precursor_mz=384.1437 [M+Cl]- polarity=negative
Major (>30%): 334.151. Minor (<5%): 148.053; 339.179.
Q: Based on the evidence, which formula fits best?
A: C16H23N5O4
Q: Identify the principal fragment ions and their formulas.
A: 334.151 C15H20N5O4-
Q: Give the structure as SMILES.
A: COc1ccc2nc(C)c(C(=O)NCC(O)CN3CCOCC3)n2n1
Q: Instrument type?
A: Bruker timsTOF Pro 2
Q: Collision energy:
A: 20 eV
Q: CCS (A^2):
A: 265.5
